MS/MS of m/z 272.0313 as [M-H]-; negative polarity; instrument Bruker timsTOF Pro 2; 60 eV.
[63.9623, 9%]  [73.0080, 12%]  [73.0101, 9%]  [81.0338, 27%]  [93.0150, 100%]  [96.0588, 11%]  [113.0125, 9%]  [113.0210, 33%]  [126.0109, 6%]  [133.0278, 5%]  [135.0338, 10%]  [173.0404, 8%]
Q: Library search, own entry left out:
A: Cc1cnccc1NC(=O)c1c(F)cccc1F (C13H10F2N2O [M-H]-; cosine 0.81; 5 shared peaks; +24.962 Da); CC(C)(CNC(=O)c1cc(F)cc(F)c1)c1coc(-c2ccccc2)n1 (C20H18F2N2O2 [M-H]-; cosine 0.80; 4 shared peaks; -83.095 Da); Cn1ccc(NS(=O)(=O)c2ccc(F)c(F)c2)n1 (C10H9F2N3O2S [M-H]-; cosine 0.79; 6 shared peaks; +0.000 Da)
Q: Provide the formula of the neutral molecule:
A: C10H9F2N3O2S
Q: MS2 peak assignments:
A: 113.0210 C6H3F2-, 93.0150 C6H2F-, 73.0080 C6H-, 63.9623 O2S-
Q: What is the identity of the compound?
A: 2,4-difluoro-N-(1-methyl-1H-pyrazol-3-yl)benzene-1-sulfonamide
Q: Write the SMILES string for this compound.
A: Cn1ccc(NS(=O)(=O)c2ccc(F)cc2F)n1
